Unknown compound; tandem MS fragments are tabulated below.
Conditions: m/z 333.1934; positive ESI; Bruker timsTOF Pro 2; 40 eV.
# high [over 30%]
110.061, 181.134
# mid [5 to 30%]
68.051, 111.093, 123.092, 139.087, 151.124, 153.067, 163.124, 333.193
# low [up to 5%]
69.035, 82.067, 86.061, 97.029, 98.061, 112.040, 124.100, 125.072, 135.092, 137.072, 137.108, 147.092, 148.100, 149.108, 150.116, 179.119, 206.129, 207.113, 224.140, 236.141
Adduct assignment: [M+H]+
What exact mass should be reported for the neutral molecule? 332.1848
Parent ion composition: C17H25N4O3+
Formula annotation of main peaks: 181.134 C10H17N2O+, 111.093 C6H11N2+, 110.061 C6H8NO+
Composition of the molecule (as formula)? C17H24N4O3
Which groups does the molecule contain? amide, pyrazole
Structure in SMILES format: C1(C(=O)NCc2c(C)noc2C)CCOC1c1c(C)nn(C)c1C
